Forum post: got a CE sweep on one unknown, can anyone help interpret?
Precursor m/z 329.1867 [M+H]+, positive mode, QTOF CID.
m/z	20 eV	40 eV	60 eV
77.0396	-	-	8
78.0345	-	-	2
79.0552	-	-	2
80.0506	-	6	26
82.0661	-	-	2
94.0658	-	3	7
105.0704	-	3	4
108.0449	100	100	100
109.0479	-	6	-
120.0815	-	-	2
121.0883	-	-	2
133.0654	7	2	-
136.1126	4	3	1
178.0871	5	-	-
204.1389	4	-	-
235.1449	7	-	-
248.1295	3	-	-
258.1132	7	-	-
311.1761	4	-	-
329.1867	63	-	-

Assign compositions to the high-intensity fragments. 108.0449 C6H6NO+; 80.0506 C5H6N+. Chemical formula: C19H24N2O3. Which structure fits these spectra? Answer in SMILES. Cn1cccc1C(=O)N1CC(COc2ccccc2)OC(C)(C)C1.
